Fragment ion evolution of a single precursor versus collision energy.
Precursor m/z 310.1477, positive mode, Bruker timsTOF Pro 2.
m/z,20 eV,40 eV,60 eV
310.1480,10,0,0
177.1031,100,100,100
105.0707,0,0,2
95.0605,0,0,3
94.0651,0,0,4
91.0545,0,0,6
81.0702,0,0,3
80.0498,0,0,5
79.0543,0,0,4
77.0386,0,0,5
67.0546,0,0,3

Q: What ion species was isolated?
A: [M+H]+
Q: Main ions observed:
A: 177.1031 C10H13N2O+
Q: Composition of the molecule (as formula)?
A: C14H17F2N5O
Q: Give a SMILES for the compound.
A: O=C(Nc1cnn(C(F)F)c1)c1cc(C2CCCCC2)n[nH]1
Q: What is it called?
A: 3-cyclohexyl-N-[1-(difluoromethyl)-1H-pyrazol-4-yl]-1H-pyrazole-5-carboxamide
